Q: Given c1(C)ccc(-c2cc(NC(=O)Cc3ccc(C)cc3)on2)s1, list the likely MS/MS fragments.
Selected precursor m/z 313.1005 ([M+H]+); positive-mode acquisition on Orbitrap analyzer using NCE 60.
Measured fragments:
strong (>30%): 136.021 114.037 105.069
medium (5-30%): 164.016 139.032 138.037 126.037 111.026 105.057 94.065 81.057 68.013
